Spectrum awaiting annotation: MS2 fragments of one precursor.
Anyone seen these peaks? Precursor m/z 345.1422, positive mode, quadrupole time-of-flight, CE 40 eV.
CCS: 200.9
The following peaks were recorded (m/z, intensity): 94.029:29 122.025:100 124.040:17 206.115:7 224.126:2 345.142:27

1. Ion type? [M+H]+
2. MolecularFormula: C16H19F3N2O3
3. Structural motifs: amide, phenol, pyridine, piperidine, trifluoromethyl
4. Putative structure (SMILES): O=C(c1cncc(O)c1)N1CCC(C(F)(F)F)C2(CCOCC2)C1
